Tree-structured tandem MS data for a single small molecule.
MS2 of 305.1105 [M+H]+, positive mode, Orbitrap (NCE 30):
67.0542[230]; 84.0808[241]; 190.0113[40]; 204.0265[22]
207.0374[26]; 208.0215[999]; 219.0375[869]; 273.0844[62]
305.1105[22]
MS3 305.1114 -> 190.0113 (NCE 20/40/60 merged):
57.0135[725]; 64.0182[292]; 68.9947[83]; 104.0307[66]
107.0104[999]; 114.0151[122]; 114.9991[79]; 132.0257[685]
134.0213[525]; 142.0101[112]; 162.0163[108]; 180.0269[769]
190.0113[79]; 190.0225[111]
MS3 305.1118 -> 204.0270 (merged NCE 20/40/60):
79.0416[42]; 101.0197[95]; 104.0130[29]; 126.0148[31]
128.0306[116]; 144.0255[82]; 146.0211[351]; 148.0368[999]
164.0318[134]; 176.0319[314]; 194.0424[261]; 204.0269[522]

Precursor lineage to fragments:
C13H16F3N2O3+ -(C6H13NO)-> C7H3F3NO2+
C13H16F3N2O3+ -(C5H11NO)-> C8H5F3NO2+
formula	C13H15F3N2O3
smiles	c1[nH]c(=O)c(C(=O)N2CCC(OC)CC2)cc1C(F)(F)F
